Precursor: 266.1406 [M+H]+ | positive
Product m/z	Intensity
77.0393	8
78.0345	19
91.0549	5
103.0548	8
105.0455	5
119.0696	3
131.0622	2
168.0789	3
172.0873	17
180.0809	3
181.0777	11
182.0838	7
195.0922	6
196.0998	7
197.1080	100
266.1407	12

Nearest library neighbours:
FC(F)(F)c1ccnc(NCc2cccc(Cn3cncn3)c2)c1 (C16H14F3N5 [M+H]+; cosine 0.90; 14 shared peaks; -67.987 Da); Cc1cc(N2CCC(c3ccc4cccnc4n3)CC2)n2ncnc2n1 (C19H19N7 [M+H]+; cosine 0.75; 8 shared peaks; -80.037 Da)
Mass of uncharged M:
265.1327
Composition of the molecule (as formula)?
C15H15N5
Top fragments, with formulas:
197.1080 C13H13N2+; 196.0998 C13H12N2+; 182.0838 C12H10N2+; 181.0777 C12H9N2+; 172.0873 C10H10N3+; 103.0548 C8H7+; 78.0345 C5H4N+; 77.0393 C6H5+
Annotated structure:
n1(Cc2cccc(CNc3ccccn3)c2)cncn1
Instrument:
Bruker timsTOF Pro 2
Energy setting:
stepped 20/40/60 eV
Collision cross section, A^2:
158.6
